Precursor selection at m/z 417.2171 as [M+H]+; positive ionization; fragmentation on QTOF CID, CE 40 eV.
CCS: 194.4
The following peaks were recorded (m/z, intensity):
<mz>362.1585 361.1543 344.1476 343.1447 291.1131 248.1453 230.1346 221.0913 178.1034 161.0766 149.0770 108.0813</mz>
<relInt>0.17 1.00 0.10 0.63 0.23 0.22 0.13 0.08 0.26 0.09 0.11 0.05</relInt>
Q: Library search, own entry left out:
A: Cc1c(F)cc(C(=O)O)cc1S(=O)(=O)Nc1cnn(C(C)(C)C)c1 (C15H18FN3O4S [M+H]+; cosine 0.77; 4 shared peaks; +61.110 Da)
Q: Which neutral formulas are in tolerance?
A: C21H28F4N2O2 (+2.7 ppm), C23H29FN2O4 (-3.2 ppm), C18H37FO5S2 (+7.6 ppm); 106 CHNOPSFCl formulas within 10 ppm
Q: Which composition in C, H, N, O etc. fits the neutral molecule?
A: C21H28F4N2O2
Q: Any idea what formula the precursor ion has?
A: C21H29F4N2O2+
Q: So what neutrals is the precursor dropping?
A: C4H8 (butene) to 361.1543
Q: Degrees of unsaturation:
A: 7
Q: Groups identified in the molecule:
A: amide, tertiary amine, benzene ring, piperidine, trifluoromethyl, aryl fluoride
Q: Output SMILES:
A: CC(C)(C)OC1CC(N2CCC(c3ccc(F)cc3)C(NC(=O)C(F)(F)F)C2)C1
